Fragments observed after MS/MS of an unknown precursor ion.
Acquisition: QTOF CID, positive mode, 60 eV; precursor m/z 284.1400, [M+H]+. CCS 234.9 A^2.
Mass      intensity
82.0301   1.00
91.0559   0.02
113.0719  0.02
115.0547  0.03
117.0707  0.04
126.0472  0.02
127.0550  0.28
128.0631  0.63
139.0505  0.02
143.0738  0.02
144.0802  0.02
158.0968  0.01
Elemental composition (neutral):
C16H17N3O2
Annotated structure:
CN(Cc1ccon1)C(=O)NC1C2Cc3ccccc3C21
